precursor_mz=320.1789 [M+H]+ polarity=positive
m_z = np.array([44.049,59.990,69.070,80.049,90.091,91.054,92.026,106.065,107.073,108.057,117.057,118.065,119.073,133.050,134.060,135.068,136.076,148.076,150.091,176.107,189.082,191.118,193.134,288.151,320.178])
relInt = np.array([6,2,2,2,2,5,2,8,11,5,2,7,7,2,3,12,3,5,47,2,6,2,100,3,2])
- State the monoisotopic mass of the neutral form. 319.1718
- Formula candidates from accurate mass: C17H25N3OS (-0.7 ppm), C11H24F3N3O4 (-0.8 ppm), C10H22FN9S (+4.2 ppm); 10 CHNOPSFCl formulas within 5 ppm
- Top-ranked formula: C17H25N3OS
- Ion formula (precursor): C17H26N3OS+
- Elucidated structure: COc1cccc(N2CCN(C(=S)NC3CCCC3)CC2)c1
- Which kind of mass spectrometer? Orbitrap ID-X, MSn scans merged into one pseudo-MS2
- Which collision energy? merged NCE 15/20/30/40/60
